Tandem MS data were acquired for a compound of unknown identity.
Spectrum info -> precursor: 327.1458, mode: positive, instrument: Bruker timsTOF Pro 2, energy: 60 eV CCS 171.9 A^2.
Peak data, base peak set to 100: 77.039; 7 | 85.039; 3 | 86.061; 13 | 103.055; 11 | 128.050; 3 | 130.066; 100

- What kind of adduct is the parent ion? [M+H]+
- Neutral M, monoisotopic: 326.1379
- Formula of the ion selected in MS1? C17H19N4O3+
- Main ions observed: 130.066 C9H8N+, 128.050 C9H6N+, 86.061 C4H8NO+, 85.039 C3H5N2O+, 77.039 C6H5+
- formula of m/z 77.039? C6H5+
- Characteristic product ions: 130.066 = indolylmethyl (quinolinium), 77.039 = phenyl
- Which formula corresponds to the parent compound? C17H18N4O3
- In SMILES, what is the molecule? Cc1nnc(C2COCCN2C(=O)Cc2c[nH]c3ccccc23)o1
- Identify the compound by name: 2-(1H-indol-3-yl)-1-[3-(5-methyl-1,3,4-oxadiazol-2-yl)morpholin-4-yl]ethan-1-one
